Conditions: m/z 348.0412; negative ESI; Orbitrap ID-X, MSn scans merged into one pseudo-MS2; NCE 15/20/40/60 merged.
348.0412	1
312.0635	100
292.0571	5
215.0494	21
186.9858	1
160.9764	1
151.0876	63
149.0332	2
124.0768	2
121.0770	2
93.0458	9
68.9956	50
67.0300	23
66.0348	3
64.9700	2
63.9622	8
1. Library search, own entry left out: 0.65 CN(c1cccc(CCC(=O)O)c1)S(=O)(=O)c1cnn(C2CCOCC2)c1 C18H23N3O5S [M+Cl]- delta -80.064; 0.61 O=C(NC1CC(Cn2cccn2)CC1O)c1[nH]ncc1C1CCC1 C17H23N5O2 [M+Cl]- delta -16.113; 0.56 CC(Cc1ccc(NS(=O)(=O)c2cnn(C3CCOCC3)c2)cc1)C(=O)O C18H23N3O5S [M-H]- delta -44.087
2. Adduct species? [M+Cl]-
3. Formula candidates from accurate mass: C13H16FN3OS2 (-0.3 ppm), C10H14F3N3O3S (+3.2 ppm), C15H12ClN5O (-4.0 ppm), C15H17ClFNOS (+4.7 ppm); 31 CHNOPSFCl formulas within 5 ppm
4. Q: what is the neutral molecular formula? C10H14F3N3O3S
5. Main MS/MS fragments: 312.0635 C10H13F3N3O3S-, 215.0494 C8H11N2O3S-, 151.0876 C8H11N2O-, 68.9956 CF3-, 67.0300 C3H3N2-
6. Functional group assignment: sulfonamide; pyrazole; trifluoromethyl
7. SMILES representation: O=S(=O)(NCC(F)(F)F)c1cnn(C2CCOCC2)c1
